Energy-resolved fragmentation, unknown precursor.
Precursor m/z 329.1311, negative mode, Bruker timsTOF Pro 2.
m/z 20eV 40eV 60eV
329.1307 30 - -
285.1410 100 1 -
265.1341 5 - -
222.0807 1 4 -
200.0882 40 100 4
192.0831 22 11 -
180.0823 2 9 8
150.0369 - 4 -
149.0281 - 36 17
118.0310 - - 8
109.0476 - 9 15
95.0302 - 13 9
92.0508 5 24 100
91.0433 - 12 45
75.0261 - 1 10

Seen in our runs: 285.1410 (C17H18FN2O-) tops the low-energy scan, 92.0508 (C6H6N-) tops the high-energy scan.
Question: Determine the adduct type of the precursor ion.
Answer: [M-H]-
Question: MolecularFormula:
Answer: C18H19FN2O3
Question: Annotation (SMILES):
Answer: CCCN(Cc1ccccc1F)C(=O)c1cc(C(=O)O)cnc1C
